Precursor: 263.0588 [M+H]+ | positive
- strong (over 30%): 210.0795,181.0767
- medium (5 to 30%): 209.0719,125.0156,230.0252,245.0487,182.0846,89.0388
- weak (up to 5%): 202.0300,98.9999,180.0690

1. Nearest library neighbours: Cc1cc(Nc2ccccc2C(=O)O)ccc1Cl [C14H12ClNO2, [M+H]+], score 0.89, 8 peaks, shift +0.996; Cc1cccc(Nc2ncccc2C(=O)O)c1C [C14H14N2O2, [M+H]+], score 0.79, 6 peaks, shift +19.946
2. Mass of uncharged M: 262.0509
3. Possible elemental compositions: C8H14ClF3N2S (-1.2 ppm), C5H13Cl2FN6O (+1.3 ppm), C13H11ClN2O2 (+2.4 ppm), C11H16ClO3P (-4.0 ppm), C10H15Cl2F3 (+4.7 ppm); 18 CHNOPSFCl formulas within 5 ppm
4. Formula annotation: C13H11ClN2O2
5. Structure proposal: Cc1c(Cl)cccc1Nc1ncccc1C(=O)O
6. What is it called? Clonixin
7. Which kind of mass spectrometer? Orbitrap ID-X
8. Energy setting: 60% (normalized)
